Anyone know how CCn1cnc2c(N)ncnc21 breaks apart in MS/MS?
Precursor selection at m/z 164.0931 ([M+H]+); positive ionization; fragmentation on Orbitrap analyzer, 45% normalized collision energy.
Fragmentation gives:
strong (>30%): 136.0617
medium (5-30%): 164.0933 119.0352 94.0398
